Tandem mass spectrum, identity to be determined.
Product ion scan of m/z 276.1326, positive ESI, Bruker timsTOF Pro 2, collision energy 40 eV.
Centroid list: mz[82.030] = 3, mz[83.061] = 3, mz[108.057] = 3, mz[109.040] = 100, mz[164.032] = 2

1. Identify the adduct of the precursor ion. [M+H]+
2. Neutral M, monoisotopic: 275.1245
3. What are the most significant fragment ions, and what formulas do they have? 109.040 C5H5N2O+
4. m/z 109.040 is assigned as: C5H5N2O+
5. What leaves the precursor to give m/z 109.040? C7H12F3N
6. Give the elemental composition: C12H16F3N3O
7. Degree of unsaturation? 5
8. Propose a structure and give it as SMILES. N(CCC(F)(F)F)(CC1CC1)C(=O)c1cnn(C)c1
9. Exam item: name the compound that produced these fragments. N-(cyclopropylmethyl)-1-methyl-N-(3,3,3-trifluoropropyl)-1H-pyrazole-4-carboxamide
